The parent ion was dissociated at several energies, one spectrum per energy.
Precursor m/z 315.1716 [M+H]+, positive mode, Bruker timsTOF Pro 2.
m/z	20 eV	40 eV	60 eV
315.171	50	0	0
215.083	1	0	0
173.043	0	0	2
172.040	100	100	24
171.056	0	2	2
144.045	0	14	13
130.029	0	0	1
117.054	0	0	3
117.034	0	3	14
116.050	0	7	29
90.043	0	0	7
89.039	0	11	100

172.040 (C10H6NO2+) dominates at low energy and 89.039 (C7H5+) at high energy.
Deduce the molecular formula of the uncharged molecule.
C18H22N2O3
Inferred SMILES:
CC(C)CC1COCCN1C(=O)c1ccc(-c2cnco2)cc1
